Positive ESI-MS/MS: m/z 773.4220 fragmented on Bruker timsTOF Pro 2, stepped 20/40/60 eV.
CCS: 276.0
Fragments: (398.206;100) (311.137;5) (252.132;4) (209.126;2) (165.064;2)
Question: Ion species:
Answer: [2M+Na]+
Question: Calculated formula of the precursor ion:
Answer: C40H58N6NaO8+
Question: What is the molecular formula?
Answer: C20H29N3O4
Question: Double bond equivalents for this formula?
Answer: 8
Question: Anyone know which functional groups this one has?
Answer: amide, alcohol, urea, benzene ring, piperidine
Question: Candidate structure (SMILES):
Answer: Cc1ccc2c(c1C)OCC2NC(=O)N1CCCC(O)(CC(=O)N(C)C)C1
